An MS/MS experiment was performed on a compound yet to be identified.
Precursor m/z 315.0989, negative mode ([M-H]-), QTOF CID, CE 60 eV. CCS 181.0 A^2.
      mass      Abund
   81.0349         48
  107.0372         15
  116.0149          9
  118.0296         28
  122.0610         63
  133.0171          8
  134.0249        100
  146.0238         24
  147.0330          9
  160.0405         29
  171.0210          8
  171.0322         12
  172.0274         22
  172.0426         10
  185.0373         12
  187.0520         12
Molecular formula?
C16H16N2O5
Which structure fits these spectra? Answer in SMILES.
O(C)c1cc(NC(=O)c2oc(C3CC3)nc2C)ccc1C(=O)O
